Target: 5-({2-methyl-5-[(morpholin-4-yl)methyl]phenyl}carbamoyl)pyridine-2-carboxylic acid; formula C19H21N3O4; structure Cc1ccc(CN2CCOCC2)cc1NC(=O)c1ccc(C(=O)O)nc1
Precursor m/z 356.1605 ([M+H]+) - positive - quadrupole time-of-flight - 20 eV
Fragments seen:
m/z | intensidade | atribuição
--- | --- | ---
225.1025 | 100 | C14H13N2O+
269.0921 | 55 | C15H13N2O3+
312.1718 | 29 | C18H22N3O2+
356.1610 | 77 | C19H22N3O4+
CCS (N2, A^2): 192.6
